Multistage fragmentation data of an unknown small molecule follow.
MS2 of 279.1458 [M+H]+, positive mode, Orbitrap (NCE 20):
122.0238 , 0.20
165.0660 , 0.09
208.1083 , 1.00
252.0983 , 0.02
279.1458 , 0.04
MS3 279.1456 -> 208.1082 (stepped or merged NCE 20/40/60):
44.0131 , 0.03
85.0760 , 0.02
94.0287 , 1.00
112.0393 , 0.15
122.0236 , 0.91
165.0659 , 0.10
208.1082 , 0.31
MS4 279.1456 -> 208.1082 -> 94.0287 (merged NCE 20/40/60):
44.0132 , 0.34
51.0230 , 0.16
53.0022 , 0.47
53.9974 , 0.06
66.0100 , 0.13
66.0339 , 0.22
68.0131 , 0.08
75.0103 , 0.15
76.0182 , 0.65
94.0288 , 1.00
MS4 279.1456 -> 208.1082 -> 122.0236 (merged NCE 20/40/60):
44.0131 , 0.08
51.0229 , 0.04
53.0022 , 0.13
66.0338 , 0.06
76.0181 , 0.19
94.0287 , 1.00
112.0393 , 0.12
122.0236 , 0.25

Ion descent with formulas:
C13H19N4O3+ -(C3H5NO)-> C10H14N3O2+ -(C5H10N2O)-> C5H4NO+
C13H19N4O3+ -(C3H5NO)-> C10H14N3O2+ -(C4H10N2)-> C6H4NO2+
1. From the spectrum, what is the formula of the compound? C13H18N4O3
2. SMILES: CCNC(=O)N1CCN(C(=O)c2cncc(O)c2)CC1
